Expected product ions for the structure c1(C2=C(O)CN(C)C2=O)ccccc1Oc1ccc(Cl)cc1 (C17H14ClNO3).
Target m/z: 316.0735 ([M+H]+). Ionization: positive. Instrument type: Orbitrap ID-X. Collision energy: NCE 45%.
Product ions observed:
strong (>30%): 103.0540 [C8H7+] 132.0567 206.0727
medium (5-30%): 43.0177 [C2H3O+] 44.0494 [C2H6N+] 112.0391 [C5H6NO2+] 131.0489 [C9H7O+] 181.0647 [C13H9O+] 205.0650 [C15H9O+] 215.0259 [C13H8ClO+] 217.0416 [C13H10ClO+] 241.0416 [C15H10ClO+]
